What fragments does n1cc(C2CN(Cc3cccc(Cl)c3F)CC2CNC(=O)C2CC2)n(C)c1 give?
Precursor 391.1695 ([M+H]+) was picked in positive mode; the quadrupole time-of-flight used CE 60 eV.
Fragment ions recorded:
143.007 100 C7H5ClF+
135.093 16
121.078 6
108.082 6
95.061 6
138.103 5 C7H12N3+
150.103 5 C8H12N3+
133.076 5 C8H9N2+
94.066 5
107.030 4 C7H4F+
83.061 4 C4H7N2+
109.077 4 C6H9N2+
123.090 3 C7H11N2+
323.145 3 C16H21ClFN4+
77.039 3 C6H5+
147.093 2
CCS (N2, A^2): 194.1
